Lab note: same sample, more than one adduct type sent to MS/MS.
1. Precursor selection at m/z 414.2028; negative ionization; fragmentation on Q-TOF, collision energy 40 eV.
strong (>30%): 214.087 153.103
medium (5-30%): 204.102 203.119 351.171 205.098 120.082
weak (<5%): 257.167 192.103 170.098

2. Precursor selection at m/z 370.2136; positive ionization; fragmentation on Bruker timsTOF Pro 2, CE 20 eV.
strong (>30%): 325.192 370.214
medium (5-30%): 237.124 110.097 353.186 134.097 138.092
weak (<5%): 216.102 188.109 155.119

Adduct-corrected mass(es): 369.2046 from 414.2028 as [M+HCOO]-; 369.2063 from 370.2136 as [M+H]+.
formula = C21H27N3O3
fragments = from the [M+H]+ precursor, 353.186 C21H25N2O3+; 325.192 C20H25N2O2+; 237.124 C12H17N2O3+; 134.097 C9H12N+; 110.097 C7H12N+
smiles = Cc1cccc(N2CC(C(=O)N3CC4CCCC4C3C(N)=O)CC2=O)c1C
